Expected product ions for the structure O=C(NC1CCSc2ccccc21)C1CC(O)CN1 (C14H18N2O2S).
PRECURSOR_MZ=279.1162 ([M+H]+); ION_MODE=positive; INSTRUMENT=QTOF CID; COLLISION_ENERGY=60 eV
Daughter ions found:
large (>30%): 115.055; 116.062
medium (5-30%): 105.072; 134.019; 149.043
small (<5%): 68.049; 86.060; 89.037; 134.014
